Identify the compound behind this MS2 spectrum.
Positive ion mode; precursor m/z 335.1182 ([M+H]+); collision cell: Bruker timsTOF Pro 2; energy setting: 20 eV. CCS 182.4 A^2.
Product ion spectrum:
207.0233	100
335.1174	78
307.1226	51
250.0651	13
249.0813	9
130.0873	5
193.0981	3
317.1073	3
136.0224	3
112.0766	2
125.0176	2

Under [M+H]+, neutral M equals 335.1182 - 1.0073 = 334.1109 Da.
Of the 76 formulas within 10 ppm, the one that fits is C15H18N4O3S (+2.9 ppm, RDBE 9).
Top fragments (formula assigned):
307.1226 C14H19N4O2S+, loss of carbon monoxide (CO)
250.0651 C11H12N3O2S+, loss of C4H7NO
249.0813 C11H13N4OS+, loss of C4H6O2
207.0233 C9H7N2O2S+, loss of C6H12N2O
193.0981 C10H13N2O2+, loss of C5H6N2OS
Fragment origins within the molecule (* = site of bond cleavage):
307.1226 *NCCN(C(=O)CCc1nnc(-c2ccsc2)o1)C(*)(C)C
250.0651 *CCN(*)C(=O)CCc1nnc(-c2ccsc2)o1
207.0233 *C(=O)CCc1nnc(-c2ccsc2)o1
Assigned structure n1nc(-c2ccsc2)oc1CCC(=O)N1CCNC(=O)C1(C)C; molecular formula C15H18N4O3S.
